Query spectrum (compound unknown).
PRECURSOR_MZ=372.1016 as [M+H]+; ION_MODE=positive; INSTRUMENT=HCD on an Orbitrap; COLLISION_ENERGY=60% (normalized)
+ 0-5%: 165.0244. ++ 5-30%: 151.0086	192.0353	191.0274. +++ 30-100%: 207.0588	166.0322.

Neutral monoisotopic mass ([M+H]+): 372.1016 - 1.0073 = 371.0943 Da
Mass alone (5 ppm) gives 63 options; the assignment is C18H17N3O4S, error +0.9 ppm, RDBE 12.
Sub-formulas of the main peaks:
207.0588 C10H11N2OS+, loss of C8H7NO3
192.0353 C9H8N2OS+, loss of C9H10NO3
191.0274 C9H7N2OS+, loss of C9H11NO3
166.0322 C8H8NOS+, loss of C10H10N2O3
151.0086 C7H5NOS+, loss of C11H13N2O3
What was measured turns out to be COc1cccc2sc(N(C)CC(=O)Nc3ccc4c(c3)OCO4)nc12, i.e. C18H17N3O4S.
